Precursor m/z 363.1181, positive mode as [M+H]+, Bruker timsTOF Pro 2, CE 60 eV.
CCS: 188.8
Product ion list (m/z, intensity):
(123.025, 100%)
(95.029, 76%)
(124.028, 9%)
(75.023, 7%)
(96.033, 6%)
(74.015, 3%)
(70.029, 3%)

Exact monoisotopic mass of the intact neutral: 362.1100. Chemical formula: C18H19FN2O3S. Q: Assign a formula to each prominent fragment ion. 123.025 C7H4FO+, 95.029 C6H4F+, 75.023 C6H3+, 74.015 C6H2+. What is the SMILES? Cc1cc(NC(=O)c2cccc(F)c2)sc1C(=O)N1CCOC(C)C1.
